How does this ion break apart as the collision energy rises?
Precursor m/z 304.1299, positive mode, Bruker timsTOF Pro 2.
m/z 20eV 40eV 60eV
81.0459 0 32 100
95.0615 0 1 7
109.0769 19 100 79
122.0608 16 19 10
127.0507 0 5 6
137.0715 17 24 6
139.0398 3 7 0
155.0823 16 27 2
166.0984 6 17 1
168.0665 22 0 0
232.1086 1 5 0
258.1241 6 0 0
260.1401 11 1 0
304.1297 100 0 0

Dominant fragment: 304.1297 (C15H18N3O4+) at low energy, 81.0459 (C4H5N2+) at high energy.
Precursor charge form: [M+H]+. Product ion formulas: 260.1401 C14H18N3O2+, 168.0665 C8H10NO3+, 166.0984 C8H12N3O+, 137.0715 C7H9N2O+, 122.0608 C7H8NO+, 109.0769 C6H9N2+, 81.0459 C4H5N2+. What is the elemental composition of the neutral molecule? C15H17N3O4. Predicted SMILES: CCn1cc(CC(=O)N2CCc3occc3C2C(=O)O)cn1.
